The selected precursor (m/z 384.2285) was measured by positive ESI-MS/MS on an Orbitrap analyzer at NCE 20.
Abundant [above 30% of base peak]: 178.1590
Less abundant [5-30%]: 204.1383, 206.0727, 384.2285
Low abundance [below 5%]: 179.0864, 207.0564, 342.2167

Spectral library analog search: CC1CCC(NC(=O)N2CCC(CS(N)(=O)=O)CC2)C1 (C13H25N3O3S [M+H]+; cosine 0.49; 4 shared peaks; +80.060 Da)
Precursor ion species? [M+H]+
Assigned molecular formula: C22H29N3O3
Assign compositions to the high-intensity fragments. 204.1383 C13H18NO+; 178.1590 C12H20N+
Which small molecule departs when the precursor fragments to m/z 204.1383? C9H12N2O2
Index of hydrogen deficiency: 10
Substructures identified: amide, methoxy, benzene ring
2D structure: COc1cc(NC(=O)c2cc(C)n(C3CCCCC3)c2C)ccc1NC(C)=O
